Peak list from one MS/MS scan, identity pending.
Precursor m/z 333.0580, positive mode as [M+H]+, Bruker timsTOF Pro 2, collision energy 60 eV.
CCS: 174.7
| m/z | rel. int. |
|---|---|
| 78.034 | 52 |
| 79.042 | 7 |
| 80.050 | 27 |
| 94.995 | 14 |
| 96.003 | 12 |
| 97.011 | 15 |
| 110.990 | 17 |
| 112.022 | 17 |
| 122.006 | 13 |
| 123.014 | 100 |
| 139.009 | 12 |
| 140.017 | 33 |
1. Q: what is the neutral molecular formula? C12H16N2O5S2
2. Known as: methyl 2-{[5-(morpholine-4-sulfonyl)pyridin-2-yl]sulfanyl}acetate
3. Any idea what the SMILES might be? COC(=O)CSc1ccc(S(=O)(=O)N2CCOCC2)cn1
